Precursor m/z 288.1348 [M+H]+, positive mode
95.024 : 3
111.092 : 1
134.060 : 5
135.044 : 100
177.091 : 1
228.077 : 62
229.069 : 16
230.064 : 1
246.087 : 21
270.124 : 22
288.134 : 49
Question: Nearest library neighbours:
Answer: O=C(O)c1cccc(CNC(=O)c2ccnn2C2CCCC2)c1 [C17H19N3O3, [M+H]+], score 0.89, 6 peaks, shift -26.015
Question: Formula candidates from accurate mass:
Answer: C8H17N9OS (-0.5 ppm), C15H17N3O3 (+1.9 ppm), C12H18FN3O4 (-2.1 ppm), C12H24ClF2NS (-3.8 ppm), C14H22ClNO3 (-4.5 ppm); 28 CHNOPSFCl formulas within 10 ppm
Question: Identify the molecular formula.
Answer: C15H17N3O3
Question: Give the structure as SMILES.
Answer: CCCn1nccc1C(=O)NCc1cccc(C(=O)O)c1
Question: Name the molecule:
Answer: 3-{[(1-propyl-1H-pyrazol-5-yl)formamido]methyl}benzoic acid
Question: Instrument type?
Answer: Bruker timsTOF Pro 2
Question: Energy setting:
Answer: 20 eV
Question: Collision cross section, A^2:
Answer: 171.0
